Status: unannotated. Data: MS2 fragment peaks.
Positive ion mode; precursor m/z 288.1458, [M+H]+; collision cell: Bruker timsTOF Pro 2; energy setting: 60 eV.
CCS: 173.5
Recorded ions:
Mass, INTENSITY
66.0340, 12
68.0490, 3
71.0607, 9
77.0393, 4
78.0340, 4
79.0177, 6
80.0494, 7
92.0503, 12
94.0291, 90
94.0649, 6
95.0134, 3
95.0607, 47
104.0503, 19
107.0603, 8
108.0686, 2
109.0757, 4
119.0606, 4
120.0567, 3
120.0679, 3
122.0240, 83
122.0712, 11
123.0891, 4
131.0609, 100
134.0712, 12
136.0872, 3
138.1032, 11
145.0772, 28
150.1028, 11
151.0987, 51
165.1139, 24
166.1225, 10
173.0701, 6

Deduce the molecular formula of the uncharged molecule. C14H17N5O2. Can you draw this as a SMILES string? Cc1cc(CNC(=O)c2ccc(O)nc2)nc(N(C)C)n1.
